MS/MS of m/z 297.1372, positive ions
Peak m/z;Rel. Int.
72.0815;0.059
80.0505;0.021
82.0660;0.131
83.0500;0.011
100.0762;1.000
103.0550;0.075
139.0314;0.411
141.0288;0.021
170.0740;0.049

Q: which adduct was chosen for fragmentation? [M+H]+. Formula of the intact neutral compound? C15H21ClN2O2. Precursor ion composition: C15H22ClN2O2+. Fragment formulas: 139.0314 C8H8Cl+, 103.0550 C8H7+, 100.0762 C5H10NO+, 82.0660 C5H8N+, 72.0815 C4H10N+. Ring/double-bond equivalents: 6. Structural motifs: amide; secondary amine; benzene ring; morpholine; aryl chloride. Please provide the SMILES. CC1OCCNC1C(=O)N(C)CCc1ccc(Cl)cc1. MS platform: Bruker timsTOF Pro 2. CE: 40 eV. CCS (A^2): 161.1.
